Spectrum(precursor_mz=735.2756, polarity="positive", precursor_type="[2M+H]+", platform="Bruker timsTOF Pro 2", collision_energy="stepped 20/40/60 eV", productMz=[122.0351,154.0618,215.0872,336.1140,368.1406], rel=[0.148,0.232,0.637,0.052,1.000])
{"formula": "C20H18FN3O3", "smiles": "COC(=O)c1ccc(NC(C)c2ccc(Oc3ccccc3)c(F)c2)nn1"}
